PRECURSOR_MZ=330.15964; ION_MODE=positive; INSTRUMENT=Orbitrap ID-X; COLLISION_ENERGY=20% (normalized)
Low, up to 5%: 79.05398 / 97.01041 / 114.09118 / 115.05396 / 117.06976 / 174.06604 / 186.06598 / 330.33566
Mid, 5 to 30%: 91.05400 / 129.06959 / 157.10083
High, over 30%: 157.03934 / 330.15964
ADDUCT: [M+H]+
FORMULA: C21H19N3O
SMILES: O=C(c1ccc2nccnc2c1)N1CC2(CC(c3ccccc3)C2)C1
NAME: 6-{6-phenyl-2-azaspiro[3.3]heptane-2-carbonyl}quinoxaline
